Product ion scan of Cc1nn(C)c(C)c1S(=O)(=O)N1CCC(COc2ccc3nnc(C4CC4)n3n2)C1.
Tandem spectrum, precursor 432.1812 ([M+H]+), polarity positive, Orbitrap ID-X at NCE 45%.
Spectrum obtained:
82.065[94] C5H8N+;173.038[1000] C6H9N2O2S+;177.077[197] C8H9N4O+
